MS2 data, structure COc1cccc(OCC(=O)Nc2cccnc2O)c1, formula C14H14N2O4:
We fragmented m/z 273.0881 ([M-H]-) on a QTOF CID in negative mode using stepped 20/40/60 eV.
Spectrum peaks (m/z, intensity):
Mass | intensity
80.0272 | 5
94.0305 | 5
108.0224 | 86
109.0415 | 42
119.0260 | 14
121.0409 | 30
123.0455 | 95
149.0356 | 100
215.0826 | 9
273.0876 | 12
